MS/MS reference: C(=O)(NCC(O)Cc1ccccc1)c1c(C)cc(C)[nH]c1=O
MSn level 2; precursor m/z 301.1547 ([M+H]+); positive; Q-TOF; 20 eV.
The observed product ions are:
117.071 62
134.097 55
150.056 999
168.066 61
283.144 410
301.155 56
